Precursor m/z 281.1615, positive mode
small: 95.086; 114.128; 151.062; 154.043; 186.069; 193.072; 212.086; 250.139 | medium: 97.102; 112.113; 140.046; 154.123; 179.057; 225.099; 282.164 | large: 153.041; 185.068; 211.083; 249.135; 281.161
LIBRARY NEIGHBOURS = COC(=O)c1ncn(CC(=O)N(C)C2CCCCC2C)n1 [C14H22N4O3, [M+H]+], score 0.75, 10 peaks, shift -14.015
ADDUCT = [M+H]+
NEUTRAL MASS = 280.1535
FORMULA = C13H20N4O3
PRECURSOR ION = C13H21N4O3+
GROUPS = ester; amide; methoxy; piperidine
SMILES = COC(=O)c1cn(CC(=O)N2C(C)CCCC2C)nn1
INSTRUMENT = Bruker timsTOF Pro 2
COLLISION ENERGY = 20/40/60 eV combined
CCS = 168.0
